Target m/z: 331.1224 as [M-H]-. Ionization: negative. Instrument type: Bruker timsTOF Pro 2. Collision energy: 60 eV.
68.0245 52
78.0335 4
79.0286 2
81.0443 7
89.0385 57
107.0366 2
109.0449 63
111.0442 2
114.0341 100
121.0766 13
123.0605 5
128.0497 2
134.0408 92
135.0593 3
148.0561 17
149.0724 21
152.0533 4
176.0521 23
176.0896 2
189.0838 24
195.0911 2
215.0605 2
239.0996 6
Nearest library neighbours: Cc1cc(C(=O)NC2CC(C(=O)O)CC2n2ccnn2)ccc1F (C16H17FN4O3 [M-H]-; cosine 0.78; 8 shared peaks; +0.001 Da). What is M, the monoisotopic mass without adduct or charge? 332.1285. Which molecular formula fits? C16H17FN4O3. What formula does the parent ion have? C16H16FN4O3-. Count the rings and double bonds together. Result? 10. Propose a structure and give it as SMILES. Cc1ccc(C(=O)NC2CC(C(=O)O)CC2n2ccnn2)cc1F.
